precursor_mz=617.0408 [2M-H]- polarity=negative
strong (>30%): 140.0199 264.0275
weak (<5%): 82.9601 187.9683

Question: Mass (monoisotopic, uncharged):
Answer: 309.0238
Question: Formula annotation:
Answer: C11H13ClFNO4S
Question: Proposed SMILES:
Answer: Cc1c(Cl)cc(S(=O)(=O)N(C)CCF)cc1C(=O)O
Question: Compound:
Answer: 3-chloro-5-[(2-fluoroethyl)(methyl)sulfamoyl]-2-methylbenzoic acid
Question: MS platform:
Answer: Bruker timsTOF Pro 2
Question: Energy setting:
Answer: 60 eV
Question: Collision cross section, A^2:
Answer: 218.2
